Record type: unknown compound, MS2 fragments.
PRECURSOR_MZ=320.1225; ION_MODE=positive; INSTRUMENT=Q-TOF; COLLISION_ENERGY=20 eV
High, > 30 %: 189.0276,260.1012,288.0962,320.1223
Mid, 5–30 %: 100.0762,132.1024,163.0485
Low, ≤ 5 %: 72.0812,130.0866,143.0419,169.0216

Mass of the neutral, [M+H]+ basis: 320.1225 - 1.0073 = 319.1152 Da
Formula: C13H16F3N3O3, +2.7 ppm, RDBE 6 (one of 48 candidates at 10 ppm).
Fragment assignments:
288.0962 C12H13F3N3O2+, loss of methanol (CH4O)
260.1012 C11H13F3N3O+, loss of C2H4O2
189.0276 C7H4F3N2O+, loss of C6H13NO2
163.0485 C6H6F3N2+, loss of C7H11NO3
132.1024 C6H14NO2+, loss of C7H3F3N2O
Which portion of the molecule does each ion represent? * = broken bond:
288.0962 *C(=O)C(C)(C)CNC(=O)Nc1ccc(C(F)(F)F)nc1
260.1012 *C(C)(C)CNC(=O)Nc1ccc(C(F)(F)F)nc1
189.0276 *C(=O)Nc1ccc(C(F)(F)F)nc1
163.0485 *Nc1ccc(C(F)(F)F)nc1
Compound: COC(=O)C(C)(C)CNC(=O)Nc1ccc(C(F)(F)F)nc1; Formula: C13H16F3N3O3
